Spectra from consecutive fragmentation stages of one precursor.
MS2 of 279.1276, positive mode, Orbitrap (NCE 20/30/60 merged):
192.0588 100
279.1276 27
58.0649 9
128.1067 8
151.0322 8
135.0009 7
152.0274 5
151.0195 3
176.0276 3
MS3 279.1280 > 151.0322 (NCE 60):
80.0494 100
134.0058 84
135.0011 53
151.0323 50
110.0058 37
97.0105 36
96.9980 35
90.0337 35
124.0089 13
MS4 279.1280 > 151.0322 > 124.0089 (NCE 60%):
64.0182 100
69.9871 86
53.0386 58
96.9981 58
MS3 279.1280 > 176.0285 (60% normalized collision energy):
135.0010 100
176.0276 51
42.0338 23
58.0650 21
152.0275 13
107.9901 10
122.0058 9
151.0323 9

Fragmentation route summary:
C13H19N4OS+ -(C5H13NO)-> C8H6N3S+
{"adduct": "[M+H]+", "formula": "C13H18N4OS", "smiles": "c1(NC(C)CN2CCOCC2)ncnc2sccc12"}
